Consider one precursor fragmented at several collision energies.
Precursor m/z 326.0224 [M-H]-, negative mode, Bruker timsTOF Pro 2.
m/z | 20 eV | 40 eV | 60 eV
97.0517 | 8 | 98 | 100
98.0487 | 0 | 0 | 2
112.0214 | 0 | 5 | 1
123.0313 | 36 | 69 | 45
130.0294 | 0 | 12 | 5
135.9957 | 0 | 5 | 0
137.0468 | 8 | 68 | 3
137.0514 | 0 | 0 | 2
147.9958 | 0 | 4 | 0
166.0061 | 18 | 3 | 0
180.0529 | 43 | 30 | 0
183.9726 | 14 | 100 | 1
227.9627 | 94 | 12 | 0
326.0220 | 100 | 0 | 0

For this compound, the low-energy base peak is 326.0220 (C12H10Cl2N5O2-) and the high-energy base peak is 97.0517 (C3H5N4-).
FRAGMENTS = 227.9627 C9H4Cl2NO2-, 183.9726 C8H4Cl2N-, 180.0529 C6H6N5O2-, 166.0061 C8H5ClNO-, 137.0468 C5H5N4O-, 130.0294 C8H4NO-, 123.0313 C4H3N4O-, 97.0517 C3H5N4-
FORMULA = C12H11Cl2N5O2
NAME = 2-[(2,4-dichlorophenyl)formamido]-N-(5-methyl-1H-1,2,4-triazol-3-yl)acetamide
SMILES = Cc1nc(NC(=O)CNC(=O)c2ccc(Cl)cc2Cl)n[nH]1
